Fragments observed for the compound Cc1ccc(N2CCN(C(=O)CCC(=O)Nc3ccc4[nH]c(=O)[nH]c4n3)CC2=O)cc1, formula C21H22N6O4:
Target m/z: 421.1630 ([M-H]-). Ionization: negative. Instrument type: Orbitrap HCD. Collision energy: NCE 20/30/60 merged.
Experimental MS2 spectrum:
| m/z | rel. int. |
|---|---|
| 421.1630 | 49 |
| 271.1084 | 17 |
| 231.0517 | 98 |
| 189.1026 | 3 |
| 188.0463 | 4 |
| 187.0619 | 4 |
| 175.0258 | 2 |
| 160.0510 | 4 |
| 149.0463 | 100 |
| 122.0355 | 52 |
| 41.9981 | 9 |
